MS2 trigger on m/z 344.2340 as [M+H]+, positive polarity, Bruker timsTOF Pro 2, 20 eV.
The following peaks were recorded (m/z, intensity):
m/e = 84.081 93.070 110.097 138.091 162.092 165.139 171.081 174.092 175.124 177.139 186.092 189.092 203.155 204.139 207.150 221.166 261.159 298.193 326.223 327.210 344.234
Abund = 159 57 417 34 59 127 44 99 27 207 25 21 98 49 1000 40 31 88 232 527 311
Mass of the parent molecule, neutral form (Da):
343.2260
Looking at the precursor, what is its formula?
C20H30N3O2+
Assign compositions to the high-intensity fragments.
327.210 C20H27N2O2+, 207.150 C12H19N2O+, 110.097 C7H12N+
Annotation, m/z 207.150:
C12H19N2O+
What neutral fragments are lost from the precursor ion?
H3N (ammonia) to 327.210
Is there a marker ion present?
84.081 = tetrahydropyridinium (piperidine type)
Formula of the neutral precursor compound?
C20H29N3O2
Calc. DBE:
8
Which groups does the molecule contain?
amide, methoxy, primary amine, aniline nitrogen, benzene ring, piperidine
Propose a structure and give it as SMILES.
COc1cccc(NC2CCN(C(=O)C3(N)CC4(CCC4)C3)CC2)c1
